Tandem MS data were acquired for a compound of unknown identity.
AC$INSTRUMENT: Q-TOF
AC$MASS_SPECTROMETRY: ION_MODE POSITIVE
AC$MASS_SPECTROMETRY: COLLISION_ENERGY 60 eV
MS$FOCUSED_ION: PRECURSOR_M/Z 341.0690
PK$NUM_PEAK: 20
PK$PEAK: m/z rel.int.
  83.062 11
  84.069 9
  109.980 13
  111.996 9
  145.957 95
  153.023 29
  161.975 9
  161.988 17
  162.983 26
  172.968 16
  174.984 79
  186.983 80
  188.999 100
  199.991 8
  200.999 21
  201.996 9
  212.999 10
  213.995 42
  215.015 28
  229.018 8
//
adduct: [M+H]+
formula: C13H14Cl2N6O
smiles: O=C(Cn1cncn1)N1CCN(c2ncc(Cl)cc2Cl)CC1
